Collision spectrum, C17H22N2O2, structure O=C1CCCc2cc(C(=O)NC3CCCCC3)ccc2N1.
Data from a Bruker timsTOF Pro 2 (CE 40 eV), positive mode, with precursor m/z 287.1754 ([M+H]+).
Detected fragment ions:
strong (>30%): 144.081 [C10H10N+] 162.092 [C10H12NO+] 188.071 [C11H10NO2+]
medium (5-30%): 83.086 [C6H11+] 106.065 [C7H8N+] 116.062 [C9H8+] 117.070 [C9H9+] 118.068 120.081 [C8H10N+] 134.097 [C9H12N+] 144.057 [C10H8O+] 145.065 [C10H9O+] 160.076 [C10H10NO+] 171.045 [C11H7O2+] 205.098 [C11H13N2O2+]
weak (<5%): 187.087 [C11H11N2O+]
Ion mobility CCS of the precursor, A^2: 177.9
